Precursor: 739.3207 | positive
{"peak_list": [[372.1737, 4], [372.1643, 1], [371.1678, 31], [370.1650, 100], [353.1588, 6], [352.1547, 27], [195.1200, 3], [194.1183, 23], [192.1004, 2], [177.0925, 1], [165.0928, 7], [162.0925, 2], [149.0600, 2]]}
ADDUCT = [2M+H]+
FORMULA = C21H23NO5
SMILES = COc1cc2c(cc1OC)CN(C(=O)CCc1ccc(C(=O)O)cc1)CC2
NAME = 4-[3-(6,7-dimethoxy-1,2,3,4-tetrahydroisoquinolin-2-yl)-3-oxopropyl]benzoic acid
INSTRUMENT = Bruker timsTOF Pro 2
COLLISION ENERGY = stepped 20/40/60 eV
CCS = 275.5
